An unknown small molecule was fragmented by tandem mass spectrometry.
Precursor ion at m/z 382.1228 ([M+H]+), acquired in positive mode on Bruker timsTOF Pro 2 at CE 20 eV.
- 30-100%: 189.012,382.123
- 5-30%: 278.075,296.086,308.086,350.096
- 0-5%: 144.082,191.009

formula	C20H19N3O3S
groups	ester, amide, methoxy, benzene ring, pyridine, thiazole
smiles	COC(=O)CCN(C(=O)c1csc(-c2ccccn2)n1)c1ccccc1C
name	methyl 3-[N-(2-methylphenyl)-1-[2-(pyridin-2-yl)-1,3-thiazol-4-yl]formamido]propanoate
